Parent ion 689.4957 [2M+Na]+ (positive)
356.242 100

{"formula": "C18H31N5O", "precursor_ion": "C36H62N10NaO2+", "instrument": "Bruker timsTOF Pro 2", "collision_energy": "stepped 20/40/60 eV", "ccs": "283.9"}
